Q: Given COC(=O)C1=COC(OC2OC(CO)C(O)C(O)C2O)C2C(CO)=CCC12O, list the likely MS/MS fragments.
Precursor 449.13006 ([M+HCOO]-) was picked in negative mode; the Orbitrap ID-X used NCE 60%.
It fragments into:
44.99784; 100 [CHO2-] | 59.01350; 25 [C2H3O2-] | 68.99787; 44 [C3HO2-] | 71.01350; 11 [C3H3O2-] | 83.01349; 4 [C4H3O2-] |
85.02920; 6 [C4H5O2-] | 89.02418; 3 [C3H5O3-] | 101.02414; 41 [C4H5O3-] | 111.00823; 2 [C5H3O3-] | 123.04479; 3 [C7H7O2-] |
125.02418; 3 [C6H5O3-] | 139.03981; 2 [C7H7O3-] | 143.03474; 6 [C6H7O4-]
